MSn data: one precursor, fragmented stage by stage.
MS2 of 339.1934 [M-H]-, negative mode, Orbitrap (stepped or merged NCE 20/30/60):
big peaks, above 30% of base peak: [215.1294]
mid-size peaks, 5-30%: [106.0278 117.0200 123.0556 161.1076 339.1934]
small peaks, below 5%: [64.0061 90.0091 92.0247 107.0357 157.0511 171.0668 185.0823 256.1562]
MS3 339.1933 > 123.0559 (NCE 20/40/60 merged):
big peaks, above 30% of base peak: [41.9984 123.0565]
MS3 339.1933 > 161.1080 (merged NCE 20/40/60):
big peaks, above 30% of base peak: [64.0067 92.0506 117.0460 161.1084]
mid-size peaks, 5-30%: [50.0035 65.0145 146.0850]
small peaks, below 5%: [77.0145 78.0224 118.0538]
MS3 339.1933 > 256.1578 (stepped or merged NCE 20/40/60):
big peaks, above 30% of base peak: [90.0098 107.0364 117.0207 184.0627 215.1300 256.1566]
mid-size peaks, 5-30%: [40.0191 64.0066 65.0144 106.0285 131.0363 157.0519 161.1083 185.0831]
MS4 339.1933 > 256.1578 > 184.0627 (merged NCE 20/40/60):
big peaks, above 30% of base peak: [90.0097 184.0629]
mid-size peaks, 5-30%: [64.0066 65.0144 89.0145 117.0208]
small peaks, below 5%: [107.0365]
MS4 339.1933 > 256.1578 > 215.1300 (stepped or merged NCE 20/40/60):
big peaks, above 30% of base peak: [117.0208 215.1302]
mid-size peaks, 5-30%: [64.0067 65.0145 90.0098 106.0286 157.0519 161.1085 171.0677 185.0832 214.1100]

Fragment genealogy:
C18H23N6O- -(C4H5NO)-> C14H18N5- -(C5H12)-> C9H6N5-
C18H23N6O- -(C4H5NO)-> C14H18N5- -(C2H3N)-> C12H15N4-
1. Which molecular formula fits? C18H24N6O
2. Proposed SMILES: CCCC(CCC)C(=O)Nc1c(C#N)cnn1-c1nc(C)cc(C)n1
